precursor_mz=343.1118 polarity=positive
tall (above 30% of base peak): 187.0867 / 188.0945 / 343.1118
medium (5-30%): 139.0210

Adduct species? [M+H]+
Elemental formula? C18H18N2O3S
For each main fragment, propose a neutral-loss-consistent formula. 188.0945 C11H12N2O+; 187.0867 C11H11N2O+; 139.0210 C7H7OS+
Groups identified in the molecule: sulfone, benzene ring
Write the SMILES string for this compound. Cc1ccc(S(=O)(=O)Cc2nc3cc(C)c(C)cc3[nH]c2=O)cc1
Which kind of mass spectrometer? Orbitrap ID-X
Energy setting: NCE 20%
